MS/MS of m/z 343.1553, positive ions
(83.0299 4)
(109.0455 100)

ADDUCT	[M+H]+
NEUTRAL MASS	342.1468
FORMULA	C16H18F4N4
GROUPS	tertiary amine, benzene ring, trifluoromethyl, aryl fluoride
SMILES	CN(Cc1ccccc1F)Cc1nnc2n1CCCC2C(F)(F)F
INSTRUMENT	Bruker timsTOF Pro 2
COLLISION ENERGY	60 eV
